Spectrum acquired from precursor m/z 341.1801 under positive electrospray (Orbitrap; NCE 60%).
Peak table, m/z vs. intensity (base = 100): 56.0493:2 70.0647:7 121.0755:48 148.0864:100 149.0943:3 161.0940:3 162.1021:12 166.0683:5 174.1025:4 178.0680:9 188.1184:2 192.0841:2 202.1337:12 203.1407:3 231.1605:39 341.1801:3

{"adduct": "[M+H]+", "formula": "C19H24N4S", "groups": "tertiary amine, piperidine, thiophene, pyrimidine", "smiles": "c1nc(C2CC2)cc(N2CCC(N3CCc4sccc4C3)CC2)n1"}
